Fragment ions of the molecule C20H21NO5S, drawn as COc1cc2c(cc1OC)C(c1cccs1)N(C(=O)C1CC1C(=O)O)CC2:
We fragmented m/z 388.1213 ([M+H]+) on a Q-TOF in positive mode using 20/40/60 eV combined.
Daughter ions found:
      m/z  相対強度 (%)        帰属
 113.0239         9   C5H5O3+
 131.0731         4    C9H9N+
 148.0762         8  C9H10NO+
 159.0682         2  C10H9NO+
 161.0839         2 C10H11NO+
 176.0710        14 C10H10NO2+
 177.0786        11 C10H11NO2+
 192.1024       100 C11H14NO2+
 225.0918         4
 259.0793         6 C15H15O2S+
 304.1193        71 C16H18NO5+
Ion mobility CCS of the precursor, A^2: 193.4
